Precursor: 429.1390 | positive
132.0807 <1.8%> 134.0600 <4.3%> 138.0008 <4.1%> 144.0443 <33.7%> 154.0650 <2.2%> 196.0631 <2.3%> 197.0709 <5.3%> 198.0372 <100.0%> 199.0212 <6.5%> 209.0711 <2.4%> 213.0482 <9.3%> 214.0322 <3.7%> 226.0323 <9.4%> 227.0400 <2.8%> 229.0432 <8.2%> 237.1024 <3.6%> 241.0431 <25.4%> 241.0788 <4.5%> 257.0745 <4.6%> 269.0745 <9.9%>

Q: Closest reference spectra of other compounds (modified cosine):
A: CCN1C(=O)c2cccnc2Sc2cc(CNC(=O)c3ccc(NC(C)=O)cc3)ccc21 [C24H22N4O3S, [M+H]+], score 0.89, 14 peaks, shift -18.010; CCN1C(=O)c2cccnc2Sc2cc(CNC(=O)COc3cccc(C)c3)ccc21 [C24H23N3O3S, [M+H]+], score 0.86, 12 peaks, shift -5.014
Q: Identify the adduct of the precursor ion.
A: [M+H]+
Q: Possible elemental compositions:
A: C13H23ClF2N8O2S (-0.9 ppm), C14H25ClN4O9 (+1.7 ppm), C24H20N4O2S (+2.4 ppm), C15H27Cl2FN6OS (-2.5 ppm), C16H30ClN2O5PS (+3.7 ppm); 113 CHNOPSFCl formulas within 5 ppm
Q: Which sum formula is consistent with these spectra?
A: C24H20N4O2S
Q: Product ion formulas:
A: 241.0431 C13H9N2OS+, 198.0372 C12H8NS+, 144.0443 C9H6NO+
Q: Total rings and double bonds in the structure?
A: 17
Q: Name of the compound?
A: N-[(6-ETHYL-5-OXO-5,6-DIHYDROPYRIDO[2,3-B][1,5]BENZOTHIAZEPIN-9-YL)METHYL]-1H-INDOLE-4-CARBOXAMIDE
Q: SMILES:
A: CCN1C(=O)c2cccnc2Sc2cc(CNC(=O)c3cccc4[nH]ccc34)ccc21
Q: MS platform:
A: Orbitrap ID-X
Q: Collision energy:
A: NCE 60%
